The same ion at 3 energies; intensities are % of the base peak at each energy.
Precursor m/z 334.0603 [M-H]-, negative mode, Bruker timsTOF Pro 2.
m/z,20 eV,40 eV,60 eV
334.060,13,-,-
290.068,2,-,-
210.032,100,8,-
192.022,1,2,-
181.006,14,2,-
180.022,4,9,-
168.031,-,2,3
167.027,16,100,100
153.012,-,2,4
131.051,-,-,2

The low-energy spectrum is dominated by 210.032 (C10H9ClNO2-), the high-energy spectrum by 167.027 (C9H8ClO-).
{"fragments": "210.032 C10H9ClNO2-; 181.006 C9H6ClO2-; 167.027 C9H8ClO-", "formula": "C15H14ClN3O4", "smiles": "O=C(O)Cn1ccc(NC(=O)C2COc3ccc(Cl)cc3C2)n1"}
